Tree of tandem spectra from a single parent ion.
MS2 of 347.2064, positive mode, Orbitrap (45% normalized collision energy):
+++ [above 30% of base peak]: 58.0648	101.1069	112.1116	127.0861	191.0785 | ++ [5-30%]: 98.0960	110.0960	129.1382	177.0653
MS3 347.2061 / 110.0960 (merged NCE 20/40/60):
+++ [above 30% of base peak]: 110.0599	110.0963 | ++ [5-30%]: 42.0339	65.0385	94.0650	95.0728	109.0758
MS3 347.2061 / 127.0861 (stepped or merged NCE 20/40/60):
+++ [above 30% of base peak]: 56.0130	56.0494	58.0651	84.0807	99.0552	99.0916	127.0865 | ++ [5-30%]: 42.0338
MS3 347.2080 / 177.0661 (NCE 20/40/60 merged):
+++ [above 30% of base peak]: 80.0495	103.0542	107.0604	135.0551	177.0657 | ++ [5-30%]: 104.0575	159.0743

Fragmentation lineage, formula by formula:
C18H27N4O3+, minus C11H15N3O3 gives C7H12N+
C18H27N4O3+, minus C12H16N2O2 gives C6H11N2O+
C18H27N4O3+, minus C9H18N2O gives C9H9N2O2+
The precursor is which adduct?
[M+H]+
MolecularFormula:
C18H26N4O3
Suggested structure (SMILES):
CC(=O)Nc1cccc(NC(=O)N2CCCN(C(=O)C(C)C)CC2)c1
